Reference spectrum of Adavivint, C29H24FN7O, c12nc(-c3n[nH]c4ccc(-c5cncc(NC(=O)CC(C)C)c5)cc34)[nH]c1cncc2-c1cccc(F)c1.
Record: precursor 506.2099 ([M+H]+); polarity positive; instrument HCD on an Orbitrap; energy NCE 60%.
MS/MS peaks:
Intense [30-100%] at m/z 57.0696, 394.1424, 422.1527, 506.2096.
Moderate [5-30%] at m/z 181.0758, 366.1277, 377.1198, 378.1266, 393.1381, 421.1447, 462.1472, 478.2042.
